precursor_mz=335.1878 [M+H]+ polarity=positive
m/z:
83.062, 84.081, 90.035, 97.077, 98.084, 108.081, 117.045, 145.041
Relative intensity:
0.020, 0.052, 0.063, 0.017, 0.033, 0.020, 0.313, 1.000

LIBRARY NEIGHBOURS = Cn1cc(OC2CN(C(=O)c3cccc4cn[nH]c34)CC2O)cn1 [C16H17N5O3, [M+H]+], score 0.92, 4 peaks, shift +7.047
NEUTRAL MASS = 334.1794
FORMULA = C20H22N4O
SMILES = CN(c1ccccc1)C1CCN(C(=O)c2c[nH]c3cccnc23)CC1
NAME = N-methyl-N-phenyl-1-{1H-pyrrolo[3,2-b]pyridine-3-carbonyl}piperidin-4-amine
INSTRUMENT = Bruker timsTOF Pro 2
COLLISION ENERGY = 60 eV
CCS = 176.9
